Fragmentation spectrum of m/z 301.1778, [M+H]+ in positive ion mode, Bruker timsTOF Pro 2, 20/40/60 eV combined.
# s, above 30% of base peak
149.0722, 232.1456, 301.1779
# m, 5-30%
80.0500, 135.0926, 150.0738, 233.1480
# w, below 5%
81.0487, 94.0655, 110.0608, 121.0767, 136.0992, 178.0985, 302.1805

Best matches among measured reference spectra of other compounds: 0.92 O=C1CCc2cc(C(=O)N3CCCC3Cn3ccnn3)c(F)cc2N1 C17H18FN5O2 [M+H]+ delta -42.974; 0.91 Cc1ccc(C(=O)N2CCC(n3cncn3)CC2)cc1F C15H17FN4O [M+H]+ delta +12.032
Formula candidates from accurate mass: C15H20N6O (+2.2 ppm), C14H25ClN4O (-3.9 ppm), C12H24N6OS (-9.0 ppm), C9H25ClN6O3 (+9.5 ppm); 22 CHNOPSFCl formulas within 10 ppm
Formula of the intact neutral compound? C15H20N6O
Which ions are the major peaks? 232.1456 C13H18N3O+, 178.0985 C9H12N3O+, 149.0722 C8H9N2O+, 110.0608 C6H8NO+, 94.0655 C6H8N+, 80.0500 C5H6N+
Which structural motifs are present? amide; piperidine; pyrazole
What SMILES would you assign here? Cn1nc(C(=O)N2CCCC(n3ccnn3)C2)cc1C1CC1
Compound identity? 1-(5-cyclopropyl-1-methyl-1H-pyrazole-3-carbonyl)-3-(1H-1,2,3-triazol-1-yl)piperidine
